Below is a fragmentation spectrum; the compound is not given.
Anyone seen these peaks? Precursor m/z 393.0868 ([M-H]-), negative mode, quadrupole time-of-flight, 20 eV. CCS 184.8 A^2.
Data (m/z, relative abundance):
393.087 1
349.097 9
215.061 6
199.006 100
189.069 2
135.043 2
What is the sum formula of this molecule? C16H18N4O6S. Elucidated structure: Cn1cnnc1C1CCCN1S(=O)(=O)c1cc2c(c(C(=O)O)c1)OCCO2.
